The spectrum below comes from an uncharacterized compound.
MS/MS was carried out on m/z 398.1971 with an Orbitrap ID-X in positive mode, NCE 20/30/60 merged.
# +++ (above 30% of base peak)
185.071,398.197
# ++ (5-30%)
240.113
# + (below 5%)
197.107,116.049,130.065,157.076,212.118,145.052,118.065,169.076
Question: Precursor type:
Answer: [M+H]+
Question: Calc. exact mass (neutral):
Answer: 397.1903
Question: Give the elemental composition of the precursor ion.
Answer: C24H24N5O+
Question: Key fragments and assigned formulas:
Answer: 240.113 C14H14N3O+; 197.107 C13H13N2+; 185.071 C11H9N2O+
Question: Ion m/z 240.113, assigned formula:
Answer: C14H14N3O+
Question: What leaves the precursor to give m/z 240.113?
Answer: C10H10N2
Question: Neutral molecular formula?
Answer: C24H23N5O
Question: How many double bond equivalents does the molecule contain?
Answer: 16
Question: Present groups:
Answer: amide; benzene ring; pyridine; piperidine; pyrazole
Question: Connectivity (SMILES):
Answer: Cc1c(C(=O)N2CCC(c3ccc4cccnc4n3)CC2)cnn1-c1ccccc1
